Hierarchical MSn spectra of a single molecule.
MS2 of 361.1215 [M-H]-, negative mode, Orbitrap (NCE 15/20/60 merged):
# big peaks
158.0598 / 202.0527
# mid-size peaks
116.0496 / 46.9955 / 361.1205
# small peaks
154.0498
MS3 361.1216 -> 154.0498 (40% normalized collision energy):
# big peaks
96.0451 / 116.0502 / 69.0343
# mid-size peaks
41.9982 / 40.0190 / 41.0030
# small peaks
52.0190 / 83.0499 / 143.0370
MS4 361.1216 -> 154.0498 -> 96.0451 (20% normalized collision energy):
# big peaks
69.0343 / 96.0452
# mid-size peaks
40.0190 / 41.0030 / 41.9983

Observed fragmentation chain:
C18H21N2O4S- -(C11H13NOS)-> C7H8NO3- -(C2H2O2)-> C5H6NO-
1. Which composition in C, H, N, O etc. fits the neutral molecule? C18H22N2O4S
2. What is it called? (2S)-2-[3-(3-acetylindol-1-yl)propanoylamino]-4-methylsulfanylbutanoic acid
3. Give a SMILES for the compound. CSCCC(NC(=O)CCn1cc(C(C)=O)c2ccccc21)C(=O)O
